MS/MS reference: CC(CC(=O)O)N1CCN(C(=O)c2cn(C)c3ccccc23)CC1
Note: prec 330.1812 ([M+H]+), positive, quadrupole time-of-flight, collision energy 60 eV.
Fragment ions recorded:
{"masses": [77.039, 103.055, 128.050, 130.066, 158.060], "heights": [8.0, 23.0, 6.1, 54.8, 100.0], "ion": ["C6H5+", "", "C9H6N+", "C9H8N+", "C10H8NO+"]}
CCS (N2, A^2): 183.6
